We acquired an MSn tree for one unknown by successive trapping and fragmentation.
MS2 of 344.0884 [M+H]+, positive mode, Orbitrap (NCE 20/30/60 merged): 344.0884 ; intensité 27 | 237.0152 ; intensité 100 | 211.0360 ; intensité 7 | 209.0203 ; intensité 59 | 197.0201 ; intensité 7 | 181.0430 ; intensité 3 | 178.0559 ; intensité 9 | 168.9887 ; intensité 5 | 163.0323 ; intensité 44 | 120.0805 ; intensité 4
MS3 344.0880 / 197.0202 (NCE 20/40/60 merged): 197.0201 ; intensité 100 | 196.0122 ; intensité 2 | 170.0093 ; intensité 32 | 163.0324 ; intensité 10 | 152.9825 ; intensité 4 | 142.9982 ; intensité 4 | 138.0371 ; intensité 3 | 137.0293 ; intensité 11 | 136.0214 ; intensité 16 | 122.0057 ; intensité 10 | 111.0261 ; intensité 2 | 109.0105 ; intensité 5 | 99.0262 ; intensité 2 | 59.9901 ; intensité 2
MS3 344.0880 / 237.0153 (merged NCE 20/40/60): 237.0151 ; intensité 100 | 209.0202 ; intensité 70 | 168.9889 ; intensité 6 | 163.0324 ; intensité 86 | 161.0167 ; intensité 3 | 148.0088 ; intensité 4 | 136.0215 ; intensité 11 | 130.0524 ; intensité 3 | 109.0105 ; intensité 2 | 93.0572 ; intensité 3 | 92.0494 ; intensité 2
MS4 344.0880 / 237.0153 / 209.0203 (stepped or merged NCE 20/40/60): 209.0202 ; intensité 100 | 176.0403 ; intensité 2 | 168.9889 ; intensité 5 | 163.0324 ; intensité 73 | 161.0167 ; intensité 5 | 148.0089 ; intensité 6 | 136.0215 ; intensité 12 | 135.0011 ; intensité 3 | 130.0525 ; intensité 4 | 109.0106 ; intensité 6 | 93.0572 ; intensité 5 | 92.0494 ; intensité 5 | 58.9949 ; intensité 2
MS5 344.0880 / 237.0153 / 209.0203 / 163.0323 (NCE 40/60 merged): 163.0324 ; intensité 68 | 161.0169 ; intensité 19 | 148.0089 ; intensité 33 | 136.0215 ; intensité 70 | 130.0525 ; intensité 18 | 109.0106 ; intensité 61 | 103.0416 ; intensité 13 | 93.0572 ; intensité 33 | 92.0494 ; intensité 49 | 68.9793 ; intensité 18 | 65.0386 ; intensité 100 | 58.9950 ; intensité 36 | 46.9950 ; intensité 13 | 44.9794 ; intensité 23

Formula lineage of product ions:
C17H18N3OS2+, minus C9H9NO gives C8H9N2S2+
C17H18N3OS2+, minus C7H9N gives C10H9N2OS2+, minus CO gives C9H9N2S2+, minus CH2S gives C8H7N2S+
{"formula": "C17H17N3OS2", "smiles": "Cc1ccccc1NC(=O)CSc1ncnc2sc(C)c(C)c12"}
